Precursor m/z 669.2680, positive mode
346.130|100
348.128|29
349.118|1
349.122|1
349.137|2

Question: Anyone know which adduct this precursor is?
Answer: [2M+Na]+
Question: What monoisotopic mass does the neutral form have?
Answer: 323.1401
Question: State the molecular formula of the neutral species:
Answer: C16H22ClN3O2
Question: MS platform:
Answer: Bruker timsTOF Pro 2
Question: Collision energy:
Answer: 40 eV
Question: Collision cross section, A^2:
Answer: 254.4
